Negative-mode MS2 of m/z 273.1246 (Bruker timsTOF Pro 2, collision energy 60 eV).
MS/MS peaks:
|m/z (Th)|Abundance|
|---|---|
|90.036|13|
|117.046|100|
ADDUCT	[M-H]-
FORMULA	C15H18N2O3
SMILES	CCC(CC)(CC(=O)Nc1cccc(C#N)c1)C(=O)O
NAME	3-[(3-cyanophenyl)carbamoyl]-2,2-diethylpropanoic acid
